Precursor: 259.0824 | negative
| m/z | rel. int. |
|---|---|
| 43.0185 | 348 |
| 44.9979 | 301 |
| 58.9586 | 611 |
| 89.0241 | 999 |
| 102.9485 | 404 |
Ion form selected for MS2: [M-H]-. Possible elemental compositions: C11H16O7 (+0.3 ppm), C7H13ClN8O (-1.6 ppm), C8H16F3N2O2P (-1.8 ppm), C6H17ClN4O5 (+3.6 ppm); 13 CHNOPSFCl formulas within 5 ppm. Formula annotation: C11H16O7. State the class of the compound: Carboxylic acids and derivatives / Dicarboxylic acids and derivatives. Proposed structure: COC(=O)C1=CC(O)C(O)C(OC(C)C(=O)O)C1. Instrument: Orbitrap ID-X. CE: NCE 60.
